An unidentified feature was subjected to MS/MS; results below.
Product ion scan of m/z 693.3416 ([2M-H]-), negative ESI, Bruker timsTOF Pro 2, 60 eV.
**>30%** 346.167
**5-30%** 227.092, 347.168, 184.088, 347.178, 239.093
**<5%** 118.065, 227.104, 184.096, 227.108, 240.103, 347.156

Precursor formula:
C40H41N10O2-
Top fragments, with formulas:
346.167 C20H20N5O-, 227.092 C12H11N4O-, 184.088 C11H10N3-
State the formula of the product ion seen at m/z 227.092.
C12H11N4O-
Deduce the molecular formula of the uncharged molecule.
C20H21N5O
Known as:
3-cyclopropyl-5-{4-[2-(1H-pyrrol-2-yl)pyrrolidine-1-carbonyl]phenyl}-1H-1,2,4-triazole
Annotated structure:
O=C(c1ccc(-c2nc(C3CC3)n[nH]2)cc1)N1CCCC1c1ccc[nH]1
